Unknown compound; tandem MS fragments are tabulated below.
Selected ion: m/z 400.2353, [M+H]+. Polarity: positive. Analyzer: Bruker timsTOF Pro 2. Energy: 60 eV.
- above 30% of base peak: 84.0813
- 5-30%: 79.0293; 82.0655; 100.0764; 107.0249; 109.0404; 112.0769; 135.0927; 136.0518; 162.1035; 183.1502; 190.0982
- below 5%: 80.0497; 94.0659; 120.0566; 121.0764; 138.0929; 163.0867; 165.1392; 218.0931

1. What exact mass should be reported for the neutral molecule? 399.2270
2. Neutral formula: C21H29N5O3
3. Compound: 2-methyl-5-(4-{2-oxo-[1,3'-bipiperidine]-1'-carbonyl}piperidin-1-yl)-1,3-oxazole-4-carbonitrile
4. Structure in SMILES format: Cc1nc(C#N)c(N2CCC(C(=O)N3CCCC(N4CCCCC4=O)C3)CC2)o1
